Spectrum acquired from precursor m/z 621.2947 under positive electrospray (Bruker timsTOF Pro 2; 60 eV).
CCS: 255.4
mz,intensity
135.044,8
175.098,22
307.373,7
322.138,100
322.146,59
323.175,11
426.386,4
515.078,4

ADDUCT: [2M+Na]+
FORMULA: C18H21NO3
FRAGMENTS: 135.044 C8H7O2+
SMILES: Cc1ccc(C2CCCCN2C(=O)c2ccc(CO)cc2)o1
